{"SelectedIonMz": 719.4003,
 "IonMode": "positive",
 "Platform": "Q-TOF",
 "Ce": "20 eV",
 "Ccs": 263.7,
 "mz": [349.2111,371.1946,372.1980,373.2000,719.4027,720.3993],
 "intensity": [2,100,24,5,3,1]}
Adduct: [2M+Na]+
Formula: C19H28N2O4
